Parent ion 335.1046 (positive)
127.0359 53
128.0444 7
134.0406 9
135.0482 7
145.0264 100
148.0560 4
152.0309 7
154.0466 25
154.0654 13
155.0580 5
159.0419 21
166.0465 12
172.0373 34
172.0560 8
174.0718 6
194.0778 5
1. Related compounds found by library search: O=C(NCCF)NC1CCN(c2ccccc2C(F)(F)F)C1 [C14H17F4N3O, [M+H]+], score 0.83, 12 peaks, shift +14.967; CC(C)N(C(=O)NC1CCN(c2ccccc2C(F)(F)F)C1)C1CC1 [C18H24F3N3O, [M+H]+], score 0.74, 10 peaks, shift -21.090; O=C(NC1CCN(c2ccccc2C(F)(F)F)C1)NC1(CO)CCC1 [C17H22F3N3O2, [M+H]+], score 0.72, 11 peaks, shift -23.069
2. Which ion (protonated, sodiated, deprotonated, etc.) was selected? [M+H]+
3. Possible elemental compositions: C10H19N6O3PS (-1.1 ppm), C14H17F3N2O2S (+3.1 ppm), C19H15ClN4 (-3.6 ppm), C8H20ClFN6O3S (-5.1 ppm), C19H14N2O4 (+5.9 ppm); 91 CHNOPSFCl formulas within 10 ppm
4. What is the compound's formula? C14H17F3N2O2S
5. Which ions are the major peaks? 172.0560 C11H7FN+, 172.0373 C8H5F3N+, 166.0465 C9H6F2N+, 159.0419 C8H6F3+, 154.0466 C8H6F2N+, 145.0264 C7H4F3+, 134.0406 C8H5FN+, 127.0359 C7H5F2+
6. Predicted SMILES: O=S(=O)(NC1CCN(c2ccccc2C(F)(F)F)C1)C1CC1
7. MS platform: Bruker timsTOF Pro 2
8. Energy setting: 60 eV
9. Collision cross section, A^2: 166.1
